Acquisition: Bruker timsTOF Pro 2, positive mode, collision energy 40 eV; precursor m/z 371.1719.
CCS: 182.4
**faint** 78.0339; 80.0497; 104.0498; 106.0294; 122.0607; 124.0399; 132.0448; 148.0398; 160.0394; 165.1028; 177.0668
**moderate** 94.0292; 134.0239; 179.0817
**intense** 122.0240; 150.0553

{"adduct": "[M+H]+", "formula": "C19H22N4O4", "smiles": "CCOc1ncccc1C(=O)N1CC2CC1C2c1ocnc1C(=O)N(C)C"}
